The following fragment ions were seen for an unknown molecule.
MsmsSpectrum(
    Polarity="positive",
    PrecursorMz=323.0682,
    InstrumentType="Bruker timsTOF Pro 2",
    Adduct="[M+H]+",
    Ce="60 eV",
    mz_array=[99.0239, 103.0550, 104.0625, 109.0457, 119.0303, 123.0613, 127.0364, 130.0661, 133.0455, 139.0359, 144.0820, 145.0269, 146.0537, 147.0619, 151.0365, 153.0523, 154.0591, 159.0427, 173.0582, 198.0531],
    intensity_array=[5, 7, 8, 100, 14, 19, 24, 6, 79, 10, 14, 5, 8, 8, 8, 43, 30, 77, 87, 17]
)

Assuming [M+H]+, what neutral mass results? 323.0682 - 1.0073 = 322.0609 Da.
Neutral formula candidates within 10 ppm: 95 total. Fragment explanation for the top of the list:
C12H11ClF4N4 +0.3 ppm, 100%
C10H8ClFN10 +1.0 ppm, 100%
C14H11FN2O6 +2.5 ppm, 100%
C12H13F3N2O3S +3.2 ppm, 100%
C12H13F3N2O3S or C12H11ClF4N4? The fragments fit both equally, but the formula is C12H13F3N2O3S (+3.2 ppm, RDBE 6).
Fragment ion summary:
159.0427 C8H6F3+, loss of C4H8N2O3S
145.0269 C7H4F3+, loss of C5H10N2O3S
139.0359 C8H5F2+, loss of C4H9FN2O3S
Substructure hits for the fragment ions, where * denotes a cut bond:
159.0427 *c1ccc(C(F)(F)F)cc1C
145.0269 *c1ccc(C(F)(F)F)cc1*
Formula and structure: C12H13F3N2O3S; Cc1cc(C(F)(F)F)ccc1S(=O)(=O)NC1(C(N)=O)CC1
